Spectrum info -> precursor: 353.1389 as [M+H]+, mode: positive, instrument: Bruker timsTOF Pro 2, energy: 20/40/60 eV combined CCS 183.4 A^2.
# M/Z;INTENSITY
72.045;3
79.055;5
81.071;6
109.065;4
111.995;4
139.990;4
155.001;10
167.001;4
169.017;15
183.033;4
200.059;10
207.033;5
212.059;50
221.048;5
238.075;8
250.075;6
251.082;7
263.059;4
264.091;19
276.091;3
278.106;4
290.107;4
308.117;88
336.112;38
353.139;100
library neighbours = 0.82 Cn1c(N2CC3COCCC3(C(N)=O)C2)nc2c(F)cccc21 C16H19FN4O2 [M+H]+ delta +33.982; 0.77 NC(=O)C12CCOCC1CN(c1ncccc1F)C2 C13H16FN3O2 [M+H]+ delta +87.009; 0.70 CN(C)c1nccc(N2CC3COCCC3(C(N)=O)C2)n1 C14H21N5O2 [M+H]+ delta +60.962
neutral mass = 352.1302
formula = C16H21ClN4O3
fragments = 336.112 C16H19ClN3O3+, 308.117 C15H19ClN3O2+, 212.059 C9H11ClN3O+
smiles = O=C(N)C12CCOCC1CN(c1ncc(C(=O)N(C)C)cc1Cl)C2
